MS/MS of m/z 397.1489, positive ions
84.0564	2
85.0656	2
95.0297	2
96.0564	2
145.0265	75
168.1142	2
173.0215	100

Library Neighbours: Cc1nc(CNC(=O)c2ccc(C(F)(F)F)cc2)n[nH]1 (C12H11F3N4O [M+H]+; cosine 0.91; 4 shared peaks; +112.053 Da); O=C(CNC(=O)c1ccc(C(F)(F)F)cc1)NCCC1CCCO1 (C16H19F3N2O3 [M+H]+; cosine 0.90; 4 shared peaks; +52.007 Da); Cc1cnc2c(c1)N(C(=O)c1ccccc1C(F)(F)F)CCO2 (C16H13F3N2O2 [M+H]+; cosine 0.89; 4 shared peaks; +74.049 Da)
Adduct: [M+H]+
Candidate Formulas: C21H27ClFO2P (-1.3 ppm), C9H21F4N8O3P (+1.5 ppm), C18H19F3N4O3 (+1.8 ppm), C11H27F2N4O5PS (+2.1 ppm), C11H16F4N10O2 (+5.7 ppm); 145 CHNOPSFCl formulas within 10 ppm
Formula: C18H19F3N4O3
Fragments: 173.0215 C8H4F3O+, 145.0265 C7H4F3+
Smiles: O=C(CNC(=O)c1ccccc1C(F)(F)F)Nc1cnn(CC2CCCO2)c1
Instrument: Bruker timsTOF Pro 2
Collision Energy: 60 eV
Ccs: 191.8
